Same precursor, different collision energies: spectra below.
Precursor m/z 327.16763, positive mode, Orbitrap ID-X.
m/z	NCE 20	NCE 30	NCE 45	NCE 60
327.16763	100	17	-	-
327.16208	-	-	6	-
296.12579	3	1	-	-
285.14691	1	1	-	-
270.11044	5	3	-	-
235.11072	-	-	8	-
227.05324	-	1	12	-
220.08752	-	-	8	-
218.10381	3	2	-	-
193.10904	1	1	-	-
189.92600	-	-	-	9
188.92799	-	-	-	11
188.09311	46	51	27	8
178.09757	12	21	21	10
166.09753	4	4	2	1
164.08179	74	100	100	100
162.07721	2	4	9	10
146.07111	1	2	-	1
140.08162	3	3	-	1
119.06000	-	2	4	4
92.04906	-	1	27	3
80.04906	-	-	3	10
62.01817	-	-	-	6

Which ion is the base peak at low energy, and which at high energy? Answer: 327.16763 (C15H19N8O+) and 164.08179 (C8H10N3O+), respectively.
adduct: [M+H]+
fragments: 188.09311 C9H10N5+; 178.09757 C9H12N3O+; 164.08179 C8H10N3O+; 162.07721 C7H8N5+
formula: C15H18N8O
smiles: Cc1nnc2ccc(N3CC(N(C)c4nccn(C)c4=O)C3)nn12
